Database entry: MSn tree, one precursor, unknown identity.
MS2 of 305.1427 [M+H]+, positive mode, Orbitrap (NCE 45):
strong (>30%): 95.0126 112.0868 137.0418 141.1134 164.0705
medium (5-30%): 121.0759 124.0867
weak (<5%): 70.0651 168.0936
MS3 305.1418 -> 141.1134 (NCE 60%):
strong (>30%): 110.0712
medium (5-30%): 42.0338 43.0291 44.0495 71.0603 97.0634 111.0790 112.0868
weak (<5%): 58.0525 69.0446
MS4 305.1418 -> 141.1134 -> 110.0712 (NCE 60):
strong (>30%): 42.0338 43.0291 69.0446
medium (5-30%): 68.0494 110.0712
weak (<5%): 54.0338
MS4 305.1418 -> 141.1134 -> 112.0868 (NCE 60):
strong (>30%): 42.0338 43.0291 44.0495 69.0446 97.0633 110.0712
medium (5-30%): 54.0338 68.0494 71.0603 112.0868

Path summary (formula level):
C15H21N4OS+ -(C9H8OS)-> C6H13N4+ -(CH5N)-> C5H8N3+
C15H21N4OS+ -(C9H8OS)-> C6H13N4+ -(CH3N)-> C5H10N3+
Q: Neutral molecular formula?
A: C15H20N4OS
Q: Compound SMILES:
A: CC(CNC(=O)C1CCCc2sccc21)c1nncn1C
